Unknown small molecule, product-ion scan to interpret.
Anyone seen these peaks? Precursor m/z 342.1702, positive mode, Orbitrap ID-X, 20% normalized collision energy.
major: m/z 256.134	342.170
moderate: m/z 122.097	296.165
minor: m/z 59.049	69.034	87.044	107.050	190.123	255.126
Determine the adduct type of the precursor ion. [M+H]+
Exercise: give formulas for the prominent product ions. 296.165 C19H22NO2+; 256.134 C16H18NO2+; 122.097 C8H12N+
Fragment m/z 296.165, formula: C19H22NO2+
Molecular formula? C20H23NO4
Determine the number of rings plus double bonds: 10
Q: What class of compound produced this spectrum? Phenoxyacetic acid derivatives
Functional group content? carboxylic acid; amide; benzene ring
Any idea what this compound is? Efaproxiral
Can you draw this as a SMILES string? Cc1cc(C)cc(NC(=O)Cc2ccc(OC(C)(C)C(=O)O)cc2)c1
